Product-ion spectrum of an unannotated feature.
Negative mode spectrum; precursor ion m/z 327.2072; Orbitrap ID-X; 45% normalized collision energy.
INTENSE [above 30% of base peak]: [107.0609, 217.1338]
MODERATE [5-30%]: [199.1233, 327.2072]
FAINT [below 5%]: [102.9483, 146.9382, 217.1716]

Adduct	[M-H]-
Formula	C20H28N2O2
Smiles	O=C(Nc1ccccc1NC(=O)C1CCCCC1)C1CCCCC1
Name	N-{2-[(cyclohexylcarbonyl)amino]phenyl}cyclohexanecarboxamide
